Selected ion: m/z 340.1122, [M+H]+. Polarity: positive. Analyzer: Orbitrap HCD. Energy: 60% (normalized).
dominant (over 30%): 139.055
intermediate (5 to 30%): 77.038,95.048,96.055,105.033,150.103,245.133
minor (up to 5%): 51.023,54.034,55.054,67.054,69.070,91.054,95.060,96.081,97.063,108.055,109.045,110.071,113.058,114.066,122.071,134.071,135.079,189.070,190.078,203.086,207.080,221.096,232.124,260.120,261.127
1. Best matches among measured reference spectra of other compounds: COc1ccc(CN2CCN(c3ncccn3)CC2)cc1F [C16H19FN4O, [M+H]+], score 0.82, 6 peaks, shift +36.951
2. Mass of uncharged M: 339.1053
3. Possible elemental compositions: C13H20F2NO5P (+0.6 ppm), C15H18FN3O3S (-1.1 ppm), C10H18F5N3O2S (+2.8 ppm), C8H21ClF2N5O3P (+3.1 ppm), C13H18ClN7S (+4.8 ppm); 38 CHNOPSFCl formulas within 5 ppm
4. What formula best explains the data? C15H18FN3O3S
5. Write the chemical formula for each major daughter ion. 139.055 C8H8FO+; 105.033 C7H5O+; 96.055 C4H6N3+; 77.038 C6H5+
6. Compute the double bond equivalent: 8
7. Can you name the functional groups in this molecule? sulfone; methoxy; benzene ring; aryl fluoride
8. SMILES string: C1CCCCn2c1nnc2S(=O)(=O)Cc1ccc(OC)c(F)c1
9. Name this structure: 3-[(3-fluoro-4-methoxyphenyl)methanesulfonyl]-5H,6H,7H,8H,9H-[1,2,4]triazolo[4,3-a]azepine
